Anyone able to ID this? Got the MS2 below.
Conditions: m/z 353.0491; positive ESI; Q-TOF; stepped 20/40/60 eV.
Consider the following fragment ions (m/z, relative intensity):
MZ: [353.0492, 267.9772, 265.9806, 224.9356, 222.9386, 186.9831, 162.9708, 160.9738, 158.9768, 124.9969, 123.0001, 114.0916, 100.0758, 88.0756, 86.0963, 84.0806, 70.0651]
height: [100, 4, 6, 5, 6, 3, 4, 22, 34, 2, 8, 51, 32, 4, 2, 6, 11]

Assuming [M+H]+, what neutral mass results? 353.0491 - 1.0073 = 352.0418 Da.
Mass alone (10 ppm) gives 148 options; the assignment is C13H18Cl2N2O3S, error +0.9 ppm, RDBE 5.
Explaining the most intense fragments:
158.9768 C7H5Cl2+, loss of C6H14N2O3S
123.0001 C7H4Cl+, loss of C6H15ClN2O3S
114.0916 C6H12NO+, loss of C7H7Cl2NO2S
100.0758 C5H10NO+, loss of C8H9Cl2NO2S; methylene-morpholinium
70.0651 C4H8N+, loss of C9H11Cl2NO3S
Substructure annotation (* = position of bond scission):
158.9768 *c1cc(Cl)c(Cl)cc1C
114.0916 *CCN1CCOCC1
100.0758 *CN1CCOCC1
Correct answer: Cc1cc(Cl)c(Cl)cc1S(=O)(=O)NCCN1CCOCC1 with formula C13H18Cl2N2O3S
